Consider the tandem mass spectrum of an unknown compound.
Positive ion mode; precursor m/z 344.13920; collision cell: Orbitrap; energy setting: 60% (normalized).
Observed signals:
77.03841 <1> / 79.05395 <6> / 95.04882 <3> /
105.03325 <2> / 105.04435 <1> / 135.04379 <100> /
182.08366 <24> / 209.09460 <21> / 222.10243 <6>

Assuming [M+H]+, what neutral mass results? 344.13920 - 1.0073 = 343.1319 Da.
Against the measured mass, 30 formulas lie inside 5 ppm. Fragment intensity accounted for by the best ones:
C21H17N3O2 -0.4 ppm, 100%
C11H15F2N9O2 +0.7 ppm, 100%
C18H18FN3O3 -3.8 ppm, 100%
Coverage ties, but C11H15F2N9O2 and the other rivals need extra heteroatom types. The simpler C21H17N3O2 is right (-0.4 ppm; RDBE 15).
Interpreting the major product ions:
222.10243 C14H12N3+, loss of C7H6O2
209.09460 C13H11N3+, loss of C8H7O2
135.04379 C8H7O2+, loss of C13H11N3; methylenedioxybenzyl or methoxybenzoyl
95.04882 C6H7O+, loss of C15H11N3O
79.05395 C6H7+, loss of C15H11N3O2
Identified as c12cc(CNc3cccc(-c4nc5ccccc5[nH]4)c3)ccc1OCO2 (molecular formula C21H17N3O2).
